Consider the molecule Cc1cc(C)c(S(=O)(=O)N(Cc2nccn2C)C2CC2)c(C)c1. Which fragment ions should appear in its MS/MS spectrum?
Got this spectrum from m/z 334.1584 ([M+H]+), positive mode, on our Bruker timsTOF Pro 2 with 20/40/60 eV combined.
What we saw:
# S [>30%]
95.061
# M [5-30%]
122.072,136.087,334.159
# W [<5%]
109.075,119.086,151.111
